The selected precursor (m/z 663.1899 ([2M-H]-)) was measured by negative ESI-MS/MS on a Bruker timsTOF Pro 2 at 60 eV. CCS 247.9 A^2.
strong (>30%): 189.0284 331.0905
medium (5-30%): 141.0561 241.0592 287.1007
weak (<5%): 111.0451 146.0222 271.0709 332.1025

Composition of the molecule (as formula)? C14H15F3N2O4
Fragment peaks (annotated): 241.0592 C11H8F3N2O-, 189.0284 C7H4F3N2O-, 146.0222 C6H3F3N-, 141.0561 C7H9O3-
What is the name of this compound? 2-{4-[5-(trifluoromethyl)pyridine-3-amido]oxan-4-yl}acetic acid
Top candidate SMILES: C(=O)(NC1(CC(=O)O)CCOCC1)c1cncc(C(F)(F)F)c1
